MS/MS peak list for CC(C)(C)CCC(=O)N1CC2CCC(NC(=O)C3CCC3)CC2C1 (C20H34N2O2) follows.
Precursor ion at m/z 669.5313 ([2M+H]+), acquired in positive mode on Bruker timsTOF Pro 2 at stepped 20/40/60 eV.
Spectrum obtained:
335.2693: 100 C20H35N2O2+
253.2275: 24 C15H29N2O+
223.1816: 11 C13H23N2O+
236.2016: 3 C15H26NO+
124.1127: 3 C8H14N+
